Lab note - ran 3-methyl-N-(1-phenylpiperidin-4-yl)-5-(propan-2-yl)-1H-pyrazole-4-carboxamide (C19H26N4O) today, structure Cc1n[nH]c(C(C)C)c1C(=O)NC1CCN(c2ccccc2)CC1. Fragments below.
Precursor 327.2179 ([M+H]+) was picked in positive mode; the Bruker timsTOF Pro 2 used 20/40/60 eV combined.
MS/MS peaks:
peak_mz	RA
83.0609	3
95.0608	3
106.0657	2
123.0557	7
123.0920	4
133.0766	4
135.0557	3
136.0634	5
151.0872	100
160.1125	10
177.1389	14
327.2183	20
